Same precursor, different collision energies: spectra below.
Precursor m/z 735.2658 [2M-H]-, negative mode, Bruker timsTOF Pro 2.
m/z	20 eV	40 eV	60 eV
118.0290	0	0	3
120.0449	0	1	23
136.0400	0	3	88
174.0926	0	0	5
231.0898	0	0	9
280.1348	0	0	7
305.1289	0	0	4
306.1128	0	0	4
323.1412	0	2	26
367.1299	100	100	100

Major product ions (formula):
367.1299 C20H19N2O5-; 323.1412 C19H19N2O3-; 136.0400 C7H6NO2-; 120.0449 C7H6NO-
Empirical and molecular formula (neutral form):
C20H20N2O5
Can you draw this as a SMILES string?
NC(=O)c1ccccc1OCc1cccc(C(=O)N2CCCC2C(=O)O)c1
